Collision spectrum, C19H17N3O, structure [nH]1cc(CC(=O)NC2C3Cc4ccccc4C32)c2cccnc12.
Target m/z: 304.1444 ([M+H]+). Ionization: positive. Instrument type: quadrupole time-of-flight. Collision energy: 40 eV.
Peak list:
304.145  0.05 <C19H18N3O+>, 188.082  0.02 <C10H10N3O+>, 176.083  0.07 <C9H10N3O+>, 159.056  0.13 <C9H7N2O+>, 144.081  0.02 <C10H10N+>, 131.061  1.00 <C8H7N2+>, 129.071  0.18 <C10H9+>, 128.063  0.05 <C10H8+>, 104.050  0.03
Ion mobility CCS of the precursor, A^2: 185.1
